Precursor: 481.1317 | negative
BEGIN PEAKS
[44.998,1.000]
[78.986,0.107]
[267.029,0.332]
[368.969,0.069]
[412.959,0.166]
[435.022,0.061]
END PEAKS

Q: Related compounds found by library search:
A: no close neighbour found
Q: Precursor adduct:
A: [M+HCOO]-
Q: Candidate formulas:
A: C20H25ClN4O3S (-0.2 ppm), C22H26Cl2N2O3 (+3.3 ppm), C15H27F3N2O5S2 (+4.9 ppm); 129 CHNOPSFCl formulas within 5 ppm
Q: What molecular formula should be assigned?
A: C20H25ClN4O3S
Q: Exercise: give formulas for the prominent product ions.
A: 78.986 CH3O2S-
Q: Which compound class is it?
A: Piperazines
Q: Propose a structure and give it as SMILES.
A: Cc1cnc(-c2cc(N3CCN(C(=O)CCS(C)(=O)=O)CC3)ncc2Cl)c(C)c1
Q: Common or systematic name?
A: 1-(4-(5'-Chloro-3,5-dimethyl-2,4'-bipyridin-2'-yl)piperazin-1-yl)-3-(methylsulfonyl)propan-1-one
Q: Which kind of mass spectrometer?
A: Orbitrap ID-X
Q: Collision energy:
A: NCE 15/20/60 merged
